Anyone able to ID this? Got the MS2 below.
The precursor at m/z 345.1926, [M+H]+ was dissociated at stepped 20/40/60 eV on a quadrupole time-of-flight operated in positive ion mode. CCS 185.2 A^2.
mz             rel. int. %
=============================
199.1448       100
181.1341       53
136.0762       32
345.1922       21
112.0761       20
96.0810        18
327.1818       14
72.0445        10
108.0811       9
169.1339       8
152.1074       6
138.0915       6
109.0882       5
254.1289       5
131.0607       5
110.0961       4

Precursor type [M+H]+; M(neutral) = 345.1926 - 1.0073 = 344.1853 Da.
44 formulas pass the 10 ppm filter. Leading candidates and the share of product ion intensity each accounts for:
C11H24N10OS -0.6 ppm, 98%
C18H24N4O3 +1.4 ppm, 100%
C15H25FN4O4 -1.9 ppm, 97%
C12H25N8O2P +4.4 ppm, 100%
C11H21FN10O2 +5.9 ppm, 100%
Fragment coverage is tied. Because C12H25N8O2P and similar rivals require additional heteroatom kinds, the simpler C18H24N4O3 is chosen (+1.4 ppm; RDBE 9).
Annotated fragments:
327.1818 C18H23N4O2+, loss of water (H2O)
199.1448 C10H19N2O2+, loss of C8H6N2O
181.1341 C10H17N2O+, loss of C8H8N2O2
136.0762 C8H10NO+, loss of C10H15N3O2
112.0761 C6H10NO+, loss of C12H15N3O2
96.0810 C6H10N+, loss of C12H15N3O3
72.0445 C3H6NO+, loss of C15H19N3O2
Fragment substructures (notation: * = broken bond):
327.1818 *C1(CC(=O)N(C)C)CCCN(Cc2nc(-c3ccccc3)no2)C1
199.1448 *CN1CCCC(O)(CC(=O)N(C)C)C1
181.1341 *CN1CCCC(*)(CC(=O)N(C)C)C1
72.0445 *C(=O)N(C)C
It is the C18H24N4O3 compound drawn as CN(C)C(=O)CC1(O)CCCN(Cc2nc(-c3ccccc3)no2)C1.
